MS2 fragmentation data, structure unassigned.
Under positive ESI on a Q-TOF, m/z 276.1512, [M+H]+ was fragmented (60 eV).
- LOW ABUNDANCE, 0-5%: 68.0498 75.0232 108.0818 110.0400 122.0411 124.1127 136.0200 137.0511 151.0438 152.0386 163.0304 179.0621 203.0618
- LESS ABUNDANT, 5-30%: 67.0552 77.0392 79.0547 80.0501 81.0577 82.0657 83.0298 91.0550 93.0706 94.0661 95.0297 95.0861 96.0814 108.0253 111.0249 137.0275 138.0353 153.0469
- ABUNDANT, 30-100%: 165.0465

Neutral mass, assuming [M+H]+: 276.1512 - 1.0073 = 275.1439 Da.
12 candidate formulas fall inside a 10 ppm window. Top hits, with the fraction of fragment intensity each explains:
C15H18FN3O +1.9 ppm, 99%
C18H17N3 +6.1 ppm, 76%
C8H15F2N9 +7.5 ppm, 88%
Most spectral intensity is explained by C15H18FN3O; it sits at +1.9 ppm with RDBE 8.
So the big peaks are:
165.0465 C8H6FN2O+, loss of C7H13N
153.0469 C7H6FN2O+, loss of C8H13N
138.0353 C7H5FNO+, loss of C8H14N2
137.0275 C7H4FNO+, loss of C8H15N2
108.0253 C6H3FN+, loss of C9H16N2O
96.0814 C6H10N+, loss of C9H9FN2O
81.0577 C5H7N+, loss of C10H12FN2O
79.0547 C6H7+, loss of C9H12FN3O
67.0552 C5H7+, loss of C10H12FN3O
Matched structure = 8-(5-fluoro-1,3-benzoxazol-2-yl)-2,8-diazaspiro[4.5]decane, C15H18FN3O, Fc1ccc2oc(N3CCC4(CCNC4)CC3)nc2c1
